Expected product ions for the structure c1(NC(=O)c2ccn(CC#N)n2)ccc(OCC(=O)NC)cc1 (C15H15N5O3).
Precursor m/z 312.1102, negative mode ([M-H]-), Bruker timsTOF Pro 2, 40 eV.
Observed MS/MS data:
106.0300 42 C6H4NO-
134.0251 622 C7H4NO2-
145.0410 137 C8H5N2O-
173.0360 356 C9H5N2O2-
199.0394 280
200.0467 999 C10H6N3O2-
213.0550 69
240.0650 110
CCS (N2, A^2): 186.5
